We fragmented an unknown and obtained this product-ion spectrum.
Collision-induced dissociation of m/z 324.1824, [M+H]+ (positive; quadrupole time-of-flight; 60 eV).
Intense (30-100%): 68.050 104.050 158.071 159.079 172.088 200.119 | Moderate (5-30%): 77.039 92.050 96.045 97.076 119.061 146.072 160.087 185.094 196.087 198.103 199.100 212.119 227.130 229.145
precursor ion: C18H22N5O+
formula: C18H21N5O
groups: tertiary amine, benzene ring, piperidine
smiles: Cc1nocc1CN1CCCC(c2n[nH]c(-c3ccccc3)n2)C1
name: 1-[(3-methyl-1,2-oxazol-4-yl)methyl]-3-(5-phenyl-1H-1,2,4-triazol-3-yl)piperidine
